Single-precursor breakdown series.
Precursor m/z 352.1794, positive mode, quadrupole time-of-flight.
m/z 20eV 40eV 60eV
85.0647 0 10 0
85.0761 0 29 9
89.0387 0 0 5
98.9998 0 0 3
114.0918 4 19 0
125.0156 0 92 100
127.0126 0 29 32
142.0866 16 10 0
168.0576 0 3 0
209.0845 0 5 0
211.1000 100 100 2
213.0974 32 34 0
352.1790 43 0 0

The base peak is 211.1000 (C11H16ClN2+) when the collision energy is low and 125.0156 (C7H6Cl+) when it is high.
Adduct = [M+H]+
Fragments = 211.1000 C11H16ClN2+, 142.0866 C7H12NO2+, 125.0156 C7H6Cl+, 114.0918 C6H12NO+, 85.0761 C4H9N2+, 85.0647 C5H9O+
Formula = C18H26ClN3O2
Smiles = CC(C)(C)C(=O)NCC(=O)N1CCN(Cc2cccc(Cl)c2)CC1
